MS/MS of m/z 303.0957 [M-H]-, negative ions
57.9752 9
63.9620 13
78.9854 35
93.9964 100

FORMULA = C11H20N4O2S2
PRECURSOR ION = C11H19N4O2S2-
FRAGMENTS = 93.9964 CH4NO2S-, 78.9854 CH3O2S-, 63.9620 O2S-, 57.9752 CNS-
SMILES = CC(C)c1nsc(CN2CCC(NS(C)(=O)=O)C2)n1
INSTRUMENT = Orbitrap ID-X
COLLISION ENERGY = NCE 45%
